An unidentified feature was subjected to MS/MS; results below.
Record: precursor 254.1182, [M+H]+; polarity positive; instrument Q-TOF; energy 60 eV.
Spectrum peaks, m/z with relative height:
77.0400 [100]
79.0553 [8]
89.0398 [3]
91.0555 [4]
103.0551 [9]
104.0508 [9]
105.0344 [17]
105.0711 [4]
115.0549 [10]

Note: [M+H]+ assumed; M = 254.1182 - 1.0073 = 253.1109 Da.
Accurate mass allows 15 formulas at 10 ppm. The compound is C16H15NO2 (+2.5 ppm, 10 rings plus double bonds).
Fragments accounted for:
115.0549 C9H7+, loss of C7H9NO2
105.0344 C7H5O+, loss of C9H11NO; benzoyl
104.0508 C7H6N+, loss of C9H10O2
103.0551 C8H7+, loss of C8H9NO2
77.0400 C6H5+, loss of C10H11NO2; phenyl
Thus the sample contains N-(3-phenyloxetan-3-yl)benzamide (C16H15NO2), drawn as O=C(NC1(c2ccccc2)COC1)c1ccccc1.
